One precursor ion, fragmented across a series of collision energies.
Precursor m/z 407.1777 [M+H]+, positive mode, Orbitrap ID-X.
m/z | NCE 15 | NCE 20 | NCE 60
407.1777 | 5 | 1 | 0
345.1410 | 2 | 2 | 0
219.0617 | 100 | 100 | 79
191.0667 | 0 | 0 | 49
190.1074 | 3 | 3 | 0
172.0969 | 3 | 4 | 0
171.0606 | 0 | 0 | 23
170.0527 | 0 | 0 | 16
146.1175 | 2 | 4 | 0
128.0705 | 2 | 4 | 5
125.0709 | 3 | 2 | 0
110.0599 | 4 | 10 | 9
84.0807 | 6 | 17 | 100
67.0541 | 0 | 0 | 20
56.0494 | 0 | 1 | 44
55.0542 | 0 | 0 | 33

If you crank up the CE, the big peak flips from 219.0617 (C13H9F2O+) to 84.0807 (C5H10N+).
fragments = 219.0617 C13H9F2O+, 191.0667 C12H9F2+, 171.0606 C12H8F+, 170.0527 C12H7F+, 84.0807 C5H10N+, 67.0541 C5H7+, 56.0494 C3H6N+, 55.0542 C4H7+
formula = C21H24F2N2O4
smiles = O=C(NCc1ccc(Oc2ccccc2F)c(F)c1)N1CCC(OCCO)CC1
